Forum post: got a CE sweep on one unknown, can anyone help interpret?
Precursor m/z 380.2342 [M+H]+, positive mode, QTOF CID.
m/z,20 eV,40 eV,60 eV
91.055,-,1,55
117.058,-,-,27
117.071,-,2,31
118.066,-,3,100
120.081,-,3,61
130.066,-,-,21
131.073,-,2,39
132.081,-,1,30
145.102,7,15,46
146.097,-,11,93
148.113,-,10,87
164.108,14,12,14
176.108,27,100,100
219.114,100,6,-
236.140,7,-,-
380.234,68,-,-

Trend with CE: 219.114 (C12H15N2O2+) dominant early, 118.066 (C8H8N+) dominant late.
- Interpreted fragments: 219.114 C12H15N2O2+, 176.108 C11H14NO+, 164.108 C10H14NO+, 148.113 C10H14N+, 146.097 C10H12N+, 145.102 C11H13+, 132.081 C9H10N+, 131.073 C9H9N+
- What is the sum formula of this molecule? C23H29N3O2
- SMILES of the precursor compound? CC1(C)CC(NC(=O)NCc2ccccc2N2CCOCC2)c2ccccc21
